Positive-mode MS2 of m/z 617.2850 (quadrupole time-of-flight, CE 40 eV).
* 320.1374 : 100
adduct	[2M+Na]+
neutral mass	297.1477
formula	C17H19N3O2
fragments	320.1374 C17H19N3NaO2+
smiles	o1nc(C2CCCN2C(=O)C2CCc3ccccc32)nc1C
